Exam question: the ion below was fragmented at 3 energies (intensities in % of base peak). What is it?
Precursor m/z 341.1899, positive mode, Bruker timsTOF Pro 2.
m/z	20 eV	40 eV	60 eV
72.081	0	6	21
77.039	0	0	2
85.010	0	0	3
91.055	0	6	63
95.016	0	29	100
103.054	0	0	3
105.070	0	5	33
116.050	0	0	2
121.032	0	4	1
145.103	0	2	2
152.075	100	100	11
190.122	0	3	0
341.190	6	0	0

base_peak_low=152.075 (C5H14NO2S+); base_peak_high=95.016 (C2H7O2S+)
Adduct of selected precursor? [M+H]+. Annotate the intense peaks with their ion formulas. 152.075 C5H14NO2S+, 95.016 C2H7O2S+, 91.055 C7H7+, 72.081 C4H10N+. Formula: C17H28N2O3S. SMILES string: CC(CS(C)(=O)=O)N(C)C(=O)NCC(C)(C)Cc1ccccc1.
